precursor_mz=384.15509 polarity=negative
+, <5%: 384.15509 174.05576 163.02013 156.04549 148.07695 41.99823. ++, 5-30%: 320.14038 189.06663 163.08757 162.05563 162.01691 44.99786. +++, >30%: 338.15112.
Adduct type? [M+HCOO]-. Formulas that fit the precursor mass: C12H26FN5OS2 (+1.8 ppm), C11H25N5O5S (-2.2 ppm), C7H21F4N9S (-2.3 ppm), C19H21N3O3 (-4.1 ppm); 25 CHNOPSFCl formulas within 5 ppm. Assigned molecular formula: C19H21N3O3. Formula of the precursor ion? C20H22N3O5-. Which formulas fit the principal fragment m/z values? 338.15112 C19H20N3O3-, 320.14038 C19H18N3O2-, 189.06663 C10H9N2O2-, 174.05576 C10H8NO2-, 163.08757 C9H11N2O-, 162.05563 C9H8NO2-, 41.99823 CNO-. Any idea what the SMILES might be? c1cccc2c1CC(O)C2NC(=O)NCCNC(=O)c1ccccc1. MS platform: Orbitrap ID-X. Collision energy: NCE 15.
